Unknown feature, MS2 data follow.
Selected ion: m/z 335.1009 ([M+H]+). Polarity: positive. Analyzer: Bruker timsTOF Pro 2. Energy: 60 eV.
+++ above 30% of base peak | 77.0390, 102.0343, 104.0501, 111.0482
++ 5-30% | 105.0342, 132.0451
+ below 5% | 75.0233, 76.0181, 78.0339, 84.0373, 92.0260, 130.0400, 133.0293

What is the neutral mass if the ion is [M+H]+? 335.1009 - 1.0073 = 334.0936 Da.
89 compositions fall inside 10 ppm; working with C17H13F3N2O2 (+2.1 ppm; RDBE 11).
Fragment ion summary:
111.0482 C6H6FN+, loss of C11H8F2NO2
104.0501 C4H7FNO+, loss of C13H7F2NO
102.0343 C7H4N+, loss of C10H10F3NO2
77.0390 C6H5+, loss of C11H9F3N2O2; phenyl
75.0233 C6H3+, loss of C11H11F3N2O2
Parts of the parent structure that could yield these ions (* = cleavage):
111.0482 *N(*)c1ccc(F)cc1
77.0390 *c1ccc(*)cc1
75.0233 *c1ccc(*)cc1
Our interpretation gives 2-(1,2-benzoxazol-3-yl)-N-(2,2-difluoroethyl)-N-(4-fluorophenyl)acetamide (C17H13F3N2O2): O=C(Cc1noc2ccccc12)N(CC(F)F)c1ccc(F)cc1
